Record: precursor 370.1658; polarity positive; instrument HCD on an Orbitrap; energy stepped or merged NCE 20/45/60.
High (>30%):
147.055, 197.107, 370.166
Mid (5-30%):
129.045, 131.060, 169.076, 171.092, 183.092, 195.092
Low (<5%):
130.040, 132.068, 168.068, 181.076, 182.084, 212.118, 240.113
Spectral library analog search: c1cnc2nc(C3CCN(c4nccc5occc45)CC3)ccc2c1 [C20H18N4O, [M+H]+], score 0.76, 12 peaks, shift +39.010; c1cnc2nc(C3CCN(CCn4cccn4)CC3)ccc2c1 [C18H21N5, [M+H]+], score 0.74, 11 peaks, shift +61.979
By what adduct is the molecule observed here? [M+H]+
What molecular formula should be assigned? C22H19N5O
Major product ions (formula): 197.107 C13H13N2+, 195.092 C13H11N2+, 183.092 C12H11N2+, 171.092 C11H11N2+, 169.076 C11H9N2+, 168.068 C11H8N2+, 131.060 C8H7N2+, 129.045 C8H5N2+
Neutral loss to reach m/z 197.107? C9H7N3O
Degrees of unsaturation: 16
Proposed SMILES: O=C(c1cnc2ccccc2n1)N1CCC(c2ccc3cccnc3n2)CC1
Known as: 2-[1-(quinoxaline-2-carbonyl)piperidin-4-yl]-1,8-naphthyridine
